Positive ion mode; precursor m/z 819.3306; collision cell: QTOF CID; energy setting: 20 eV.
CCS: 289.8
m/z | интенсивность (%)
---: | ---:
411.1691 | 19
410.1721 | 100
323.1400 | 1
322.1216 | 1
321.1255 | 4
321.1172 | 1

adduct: [2M+H]+
neutral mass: 409.1638
formula: C22H23N3O5
name: methyl 2-({4-[4-(2-oxopiperidin-1-yl)benzamido]phenyl}formamido)acetate
smiles: COC(=O)CNC(=O)c1ccc(NC(=O)c2ccc(N3CCCCC3=O)cc2)cc1
